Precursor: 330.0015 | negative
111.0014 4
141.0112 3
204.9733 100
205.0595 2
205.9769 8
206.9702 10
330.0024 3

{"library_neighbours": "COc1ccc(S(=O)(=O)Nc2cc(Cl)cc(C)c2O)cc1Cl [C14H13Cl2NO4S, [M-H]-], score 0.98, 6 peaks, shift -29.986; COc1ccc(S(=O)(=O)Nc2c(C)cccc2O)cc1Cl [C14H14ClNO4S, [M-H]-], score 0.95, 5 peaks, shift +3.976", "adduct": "[M-H]-", "candidate_formulas": "C13H11ClFNO4S (+1.9 ppm), C12H10ClNO8 (-2.2 ppm), C13H4F2N5O2P (+5.2 ppm), C8H5F4N3O7 (+7.3 ppm), C13H8ClF2NO5 (+8.7 ppm); 91 CHNOPSFCl formulas within 10 ppm", "formula": "C13H11ClFNO4S", "precursor_ion": "C13H10ClFNO4S-", "smiles": "COc1ccc(S(=O)(=O)Nc2c(O)cccc2F)cc1Cl", "instrument": "Bruker timsTOF Pro 2", "collision_energy": "20 eV", "ccs": "166.9"}
